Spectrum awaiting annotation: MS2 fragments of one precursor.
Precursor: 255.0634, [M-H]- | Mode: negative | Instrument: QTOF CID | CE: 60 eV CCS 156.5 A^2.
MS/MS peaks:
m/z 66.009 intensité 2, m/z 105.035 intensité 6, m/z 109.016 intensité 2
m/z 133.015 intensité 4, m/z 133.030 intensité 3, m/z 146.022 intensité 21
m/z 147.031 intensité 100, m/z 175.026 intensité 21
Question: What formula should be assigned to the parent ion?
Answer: C11H7N6O2-
Question: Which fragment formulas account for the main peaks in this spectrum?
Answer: 175.026 C7H3N4O2-, 147.031 C6H3N4O-
Question: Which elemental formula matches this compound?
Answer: C11H8N6O2
Question: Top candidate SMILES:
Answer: O=C(Nc1nnc(-c2ccco2)[nH]1)c1cnccn1
Question: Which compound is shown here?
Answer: N-[5-(furan-2-yl)-4H-1,2,4-triazol-3-yl]pyrazine-2-carboxamide
